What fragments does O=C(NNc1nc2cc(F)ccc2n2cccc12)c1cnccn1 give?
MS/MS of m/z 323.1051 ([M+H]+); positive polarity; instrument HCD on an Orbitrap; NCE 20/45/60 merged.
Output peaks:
```text
52.0181, 0.04
79.0289, 0.03 = C4H3N2+
81.0446, 0.05 = C4H5N2+
97.0395, 0.09
173.0510, 0.79
199.0541, 0.03
200.0617, 0.38 = C11H7FN3+
201.0697, 0.28
243.0676, 0.03 = C12H8FN4O+
278.0839, 0.04
305.0944, 0.28 = C16H10FN6+
323.1045, 1.00 = C16H12FN6O+
```
